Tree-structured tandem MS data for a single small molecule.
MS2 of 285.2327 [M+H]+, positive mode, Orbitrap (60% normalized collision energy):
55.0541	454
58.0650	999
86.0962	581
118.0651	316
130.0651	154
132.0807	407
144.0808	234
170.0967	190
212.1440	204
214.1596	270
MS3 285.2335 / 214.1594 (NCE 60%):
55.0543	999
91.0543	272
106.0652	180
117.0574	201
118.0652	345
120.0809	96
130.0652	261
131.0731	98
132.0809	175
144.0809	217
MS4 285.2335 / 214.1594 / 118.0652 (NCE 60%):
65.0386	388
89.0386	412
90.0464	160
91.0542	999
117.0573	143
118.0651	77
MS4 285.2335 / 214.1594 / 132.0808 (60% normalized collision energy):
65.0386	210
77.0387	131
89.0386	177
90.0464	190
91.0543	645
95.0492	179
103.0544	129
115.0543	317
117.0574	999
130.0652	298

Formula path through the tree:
C19H29N2+, minus C4H9N gives C15H20N+
Anyone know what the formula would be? C19H28N2
Compound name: Iprindole
What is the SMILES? CN(C)CCCn1c2c(c3ccccc31)CCCCCC2
